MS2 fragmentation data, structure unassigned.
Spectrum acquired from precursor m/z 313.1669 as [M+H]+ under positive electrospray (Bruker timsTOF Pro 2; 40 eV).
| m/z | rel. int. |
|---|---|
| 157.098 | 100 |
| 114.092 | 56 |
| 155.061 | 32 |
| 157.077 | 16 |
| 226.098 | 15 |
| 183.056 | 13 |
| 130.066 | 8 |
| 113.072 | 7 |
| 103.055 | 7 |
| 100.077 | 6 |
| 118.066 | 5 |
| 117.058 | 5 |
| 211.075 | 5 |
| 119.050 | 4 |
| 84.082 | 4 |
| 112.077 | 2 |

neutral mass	312.1586
precursor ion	C17H21N4O2+
fragments	226.098 C13H12N3O+; 183.056 C11H7N2O+; 157.077 C10H9N2+; 155.061 C10H7N2+; 114.092 C6H12NO+
neutral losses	C4H9NO (morpholine) to 226.098
diagnostic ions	100.077 = methylene-morpholinium
formula	C17H20N4O2
rdbe	10
groups	tertiary amine; aniline nitrogen; nitrile; benzene ring; morpholine
smiles	Cc1ccc(-c2nc(C#N)c(NCCN3CCOCC3)o2)cc1
name	2-(4-methylphenyl)-5-{[2-(morpholin-4-yl)ethyl]amino}-1,3-oxazole-4-carbonitrile
